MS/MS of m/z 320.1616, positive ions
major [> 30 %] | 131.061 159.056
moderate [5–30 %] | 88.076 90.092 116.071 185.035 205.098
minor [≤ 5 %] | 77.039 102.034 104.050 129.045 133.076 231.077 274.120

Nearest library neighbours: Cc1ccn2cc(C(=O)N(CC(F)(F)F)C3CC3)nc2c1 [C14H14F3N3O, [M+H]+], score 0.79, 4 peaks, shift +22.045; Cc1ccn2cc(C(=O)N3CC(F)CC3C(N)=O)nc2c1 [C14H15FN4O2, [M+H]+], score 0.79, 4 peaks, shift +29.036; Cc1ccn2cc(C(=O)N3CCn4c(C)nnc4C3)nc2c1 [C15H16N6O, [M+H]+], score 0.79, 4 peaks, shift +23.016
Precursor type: [M+H]+
Which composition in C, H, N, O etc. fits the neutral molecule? C16H21N3O4
Which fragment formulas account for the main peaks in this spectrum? 205.098 C11H13N2O2+; 185.035 C10H5N2O2+; 159.056 C9H7N2O+; 131.061 C8H7N2+; 88.076 C4H10NO+
Any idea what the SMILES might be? CCOC(=O)c1[nH]c2ccccc2c1NC(=O)N(CC)CCO
MS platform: Bruker timsTOF Pro 2
Energy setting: 20/40/60 eV combined
Collision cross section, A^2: 175.8
